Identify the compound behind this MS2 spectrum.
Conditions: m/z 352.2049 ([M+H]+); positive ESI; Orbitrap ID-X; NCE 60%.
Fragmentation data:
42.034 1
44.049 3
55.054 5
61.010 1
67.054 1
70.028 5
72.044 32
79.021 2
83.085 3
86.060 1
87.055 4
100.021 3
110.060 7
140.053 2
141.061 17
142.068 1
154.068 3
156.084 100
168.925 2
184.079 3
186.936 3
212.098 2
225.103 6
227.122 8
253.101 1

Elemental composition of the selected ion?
C18H30N3O2S+
Identify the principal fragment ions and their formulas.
227.122 C11H19N2OS+; 156.084 C8H14NS+; 141.061 C7H11NS+; 110.060 C6H8NO+; 72.044 C3H6NO+
Predicted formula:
C18H29N3O2S
Structural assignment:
CC(C)(C)c1csc(C2CN(C(=O)NC3CCCCC3)CCO2)n1
